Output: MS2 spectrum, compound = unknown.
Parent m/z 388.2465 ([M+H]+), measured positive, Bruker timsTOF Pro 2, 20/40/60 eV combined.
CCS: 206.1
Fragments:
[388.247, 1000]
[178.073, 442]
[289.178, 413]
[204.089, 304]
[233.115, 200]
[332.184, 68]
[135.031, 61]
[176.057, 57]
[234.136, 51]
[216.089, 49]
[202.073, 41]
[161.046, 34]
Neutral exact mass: 387.2383
What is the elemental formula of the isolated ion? C19H30N7O2+
Note: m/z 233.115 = C10H13N6O+
So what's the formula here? C19H29N7O2
Calc. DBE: 9
Translate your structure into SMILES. N1(C(=O)CN2CCN(c3nc4c(cnn4C(C)(C)C)c(=O)[nH]3)CC2)CCCC1
Chemical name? 1-tert-butyl-6-{4-[2-oxo-2-(pyrrolidin-1-yl)ethyl]piperazin-1-yl}-1H,4H,5H-pyrazolo[3,4-d]pyrimidin-4-one
